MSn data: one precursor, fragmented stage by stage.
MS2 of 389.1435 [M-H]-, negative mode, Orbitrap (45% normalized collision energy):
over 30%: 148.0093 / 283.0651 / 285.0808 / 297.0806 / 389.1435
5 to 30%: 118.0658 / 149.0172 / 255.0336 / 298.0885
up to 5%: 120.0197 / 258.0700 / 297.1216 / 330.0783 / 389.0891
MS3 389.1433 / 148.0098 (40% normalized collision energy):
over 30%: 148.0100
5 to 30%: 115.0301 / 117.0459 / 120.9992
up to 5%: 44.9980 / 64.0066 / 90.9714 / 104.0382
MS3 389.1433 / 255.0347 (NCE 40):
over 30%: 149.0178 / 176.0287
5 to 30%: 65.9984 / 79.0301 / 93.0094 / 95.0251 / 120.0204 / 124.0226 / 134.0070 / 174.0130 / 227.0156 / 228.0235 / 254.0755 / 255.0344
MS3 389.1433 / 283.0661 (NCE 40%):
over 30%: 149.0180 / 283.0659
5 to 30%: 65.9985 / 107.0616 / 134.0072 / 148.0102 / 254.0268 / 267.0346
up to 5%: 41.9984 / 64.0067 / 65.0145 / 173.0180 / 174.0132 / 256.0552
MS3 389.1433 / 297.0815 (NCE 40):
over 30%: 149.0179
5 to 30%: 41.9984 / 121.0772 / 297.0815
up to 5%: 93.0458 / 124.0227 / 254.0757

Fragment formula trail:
C22H21N4OS-, minus C10H14 gives C12H7N4OS-
C22H21N4OS-, minus C8H10 gives C14H11N4OS-
C22H21N4OS-, minus C7H8 gives C15H13N4OS-
formula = C22H22N4OS
smiles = CCCc1[nH]n(-c2nc3ccccc3s2)c(=O)c1C=NCCc1ccccc1
name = 2-(1,3-benzothiazol-2-yl)-4-{[(2-phenylethyl)imino]methyl}-5-propyl-1,2-dihydro-3H-pyrazol-3-one
